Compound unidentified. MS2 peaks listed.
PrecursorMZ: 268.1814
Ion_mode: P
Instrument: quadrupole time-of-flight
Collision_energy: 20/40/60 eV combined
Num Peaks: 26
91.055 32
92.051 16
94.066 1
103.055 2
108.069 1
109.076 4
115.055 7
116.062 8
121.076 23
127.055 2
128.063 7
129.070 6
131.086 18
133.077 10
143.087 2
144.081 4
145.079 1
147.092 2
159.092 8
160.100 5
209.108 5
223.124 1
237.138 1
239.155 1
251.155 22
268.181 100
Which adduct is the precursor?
[M+H]+
Assigned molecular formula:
C17H21N3
Q: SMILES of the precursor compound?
Cc1ccnc(N2CC(CN)C(c3ccccc3)C2)c1
Compound:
1-[(3R,4R)-1-(4-methylpyridin-2-yl)-4-phenylpyrrolidin-3-yl]methanamine
